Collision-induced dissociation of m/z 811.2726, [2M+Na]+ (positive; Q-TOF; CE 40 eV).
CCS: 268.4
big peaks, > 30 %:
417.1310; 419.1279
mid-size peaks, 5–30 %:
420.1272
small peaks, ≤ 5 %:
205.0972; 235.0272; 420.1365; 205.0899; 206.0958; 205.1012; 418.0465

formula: C18H23ClN4O4
groups: amide; methoxy; secondary amine; benzene ring; piperazine; aryl chloride
smiles: COc1cc(-c2noc(CCC(=O)N3CCNC(C)C3)n2)cc(Cl)c1OC
name: 3-[3-(3-chloro-4,5-dimethoxyphenyl)-1,2,4-oxadiazol-5-yl]-1-(3-methylpiperazin-1-yl)propan-1-one
